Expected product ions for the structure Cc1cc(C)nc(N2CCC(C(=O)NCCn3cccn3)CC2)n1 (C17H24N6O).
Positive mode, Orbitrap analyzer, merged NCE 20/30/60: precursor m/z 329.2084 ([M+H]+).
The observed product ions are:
{"ms2": [[58.0648, 106, "C3H8N+"], [110.0960, 52, "C7H12N+"], [112.0754, 52, "C6H10NO+"], [112.0867, 30, "C5H10N3+"], [123.0549, 53, "C6H7N2O+"], [124.0866, 42, "C6H10N3+"], [136.0867, 641, "C7H10N3+"], [138.0912, 33, "C8H12NO+"], [159.0424, 85], [162.1025, 248, "C9H12N3+"], [174.1028, 30, "C10H12N3+"], [188.1182, 58, "C11H14N3+"], [190.1338, 299, "C11H16N3+"], [200.1182, 138, "C12H14N3+"], [202.0864, 42], [218.1288, 714, "C12H16N3O+"], [219.1605, 42, "C12H19N4+"], [220.1445, 196, "C12H18N3O+"], [261.1710, 177, "C14H21N4O+"], [329.2083, 999, "C17H25N6O+"]]}
